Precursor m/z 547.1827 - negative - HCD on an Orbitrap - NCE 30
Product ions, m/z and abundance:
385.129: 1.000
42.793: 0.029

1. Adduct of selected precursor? [M-H]-
2. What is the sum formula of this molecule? C27H32O12
3. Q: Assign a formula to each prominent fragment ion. 385.129 C21H21O7-
4. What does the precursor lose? C6H10O5 (an anhydrohexose) to 385.129
5. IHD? 12
6. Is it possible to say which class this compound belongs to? Flavonoids
7. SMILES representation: COc1ccc(-c2oc3c(CCC(C)(C)O)c(OC4OC(CO)C(O)C(O)C4O)cc(O)c3c(=O)c2O)cc1
8. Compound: Maohuoside A
